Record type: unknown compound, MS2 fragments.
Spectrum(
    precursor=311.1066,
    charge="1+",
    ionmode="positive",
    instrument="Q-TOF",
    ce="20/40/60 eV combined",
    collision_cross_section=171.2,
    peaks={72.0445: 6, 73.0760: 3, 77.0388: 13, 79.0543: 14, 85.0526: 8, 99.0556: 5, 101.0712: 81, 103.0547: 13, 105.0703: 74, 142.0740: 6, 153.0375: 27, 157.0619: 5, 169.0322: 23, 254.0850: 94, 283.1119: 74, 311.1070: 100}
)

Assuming [M+H]+, subtracting the adduct gives 311.1066 - 1.0073 = 310.0993 Da for the neutral.
55 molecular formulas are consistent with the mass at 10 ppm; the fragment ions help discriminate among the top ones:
C12H12F2N6O2 +1.1 ppm, 93%
C14H18N2O4S +1.9 ppm, 99%
C12H20F2N2OS2 +2.6 ppm, 89%
Note: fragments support C14H18N2O4S best. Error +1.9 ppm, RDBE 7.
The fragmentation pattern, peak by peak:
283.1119 C13H19N2O3S+, loss of carbon monoxide (CO)
254.0850 C12H16NO3S+, loss of C2H3NO
169.0322 C8H9O2S+, loss of C6H10N2O2
153.0375 C8H9OS+, loss of C6H10N2O3
105.0703 C8H9+, loss of C6H10N2O4S
103.0547 C8H7+, loss of C6H12N2O4S
101.0712 C4H9N2O+, loss of C10H10O3S
Fragment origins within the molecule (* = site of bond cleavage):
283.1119 *CN(CCN*)C(=O)CS(=O)(=O)c1ccc(C)c(C)c1
169.0322 *S(=O)(=O)c1ccc(C)c(C)c1
105.0703 *c1ccc(C)c(C)c1
103.0547 *c1ccc(C)c(C)c1
With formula C14H18N2O4S, the structure that explains the spectrum is Cc1ccc(S(=O)(=O)CC(=O)N2CCNC(=O)C2)cc1C.
